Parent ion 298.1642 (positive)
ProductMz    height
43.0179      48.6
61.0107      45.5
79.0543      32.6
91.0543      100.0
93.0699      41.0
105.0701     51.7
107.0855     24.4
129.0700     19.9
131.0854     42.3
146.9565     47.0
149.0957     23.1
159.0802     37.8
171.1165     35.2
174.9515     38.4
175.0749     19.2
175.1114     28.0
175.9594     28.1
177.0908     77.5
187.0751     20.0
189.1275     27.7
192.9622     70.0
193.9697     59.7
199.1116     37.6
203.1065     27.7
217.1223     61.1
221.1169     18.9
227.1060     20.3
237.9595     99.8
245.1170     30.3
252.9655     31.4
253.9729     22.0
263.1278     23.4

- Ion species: [M+NH4]+
- what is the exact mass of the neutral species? 280.1311
- Candidate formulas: C16H21FOS (+2.4 ppm), C15H20O5 (-2.5 ppm), C8H17FN6O4 (+3.0 ppm), C8H20N6O3S (-4.9 ppm); 9 CHNOPSFCl formulas within 5 ppm
- What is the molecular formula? C15H20O5
- What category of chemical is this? Lipids and lipid-like molecules > Prenol lipids
- In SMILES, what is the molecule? C=C1C(=O)OC2OC3(C)CCC4C(C)CCC1C24OO3
- Which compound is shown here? Artemisitene
- Occurs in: Artemisia carvifolia, Artemisia apiacea, among others
- Which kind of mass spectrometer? Orbitrap ID-X, MSn scans merged into one pseudo-MS2
- Which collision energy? merged NCE 15/20/40/60
